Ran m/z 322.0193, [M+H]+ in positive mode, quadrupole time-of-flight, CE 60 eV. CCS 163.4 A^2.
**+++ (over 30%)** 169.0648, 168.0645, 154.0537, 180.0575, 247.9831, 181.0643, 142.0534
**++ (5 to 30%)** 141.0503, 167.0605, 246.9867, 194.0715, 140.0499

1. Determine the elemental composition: C13H12BrN3O2
2. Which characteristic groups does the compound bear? alcohol, nitrile, benzene ring, pyridine, aryl bromide
3. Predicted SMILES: N#Cc1cnc2c(Br)cccc2c1NCC(O)CO
